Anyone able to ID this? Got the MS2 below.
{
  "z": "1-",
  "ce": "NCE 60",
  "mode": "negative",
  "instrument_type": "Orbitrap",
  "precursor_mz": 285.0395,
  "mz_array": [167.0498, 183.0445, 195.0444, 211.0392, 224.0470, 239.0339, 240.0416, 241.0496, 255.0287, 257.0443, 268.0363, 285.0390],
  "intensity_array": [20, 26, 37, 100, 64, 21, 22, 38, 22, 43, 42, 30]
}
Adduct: [M-H]-
Neutral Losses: CO (carbon monoxide) to 257.0443
Formula: C15H10O6
Class: Anthraquinones
Smiles: c1c(CO)cc(O)c2c1C(=O)c1cc(O)cc(O)c1C2=O
Name: Citreorosein
Reported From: Hamigera avellanea, Rumex nepalensis and others
